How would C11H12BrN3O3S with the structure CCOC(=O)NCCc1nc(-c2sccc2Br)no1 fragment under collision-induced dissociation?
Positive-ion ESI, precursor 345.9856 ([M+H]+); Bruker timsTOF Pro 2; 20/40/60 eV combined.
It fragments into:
SMALL PEAKS (<5%): 256.936, 221.027, 184.074, 178.005, 97.000, 70.031 [C3H4NO+]
MID-SIZE PEAKS (5-30%): 202.926 [C5H4BrN2S+], 116.034, 98.024 [C4H4NO2+]
BIG PEAKS (>30%): 144.066, 102.056 [C4H8NO2+]
Collision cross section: 236.1
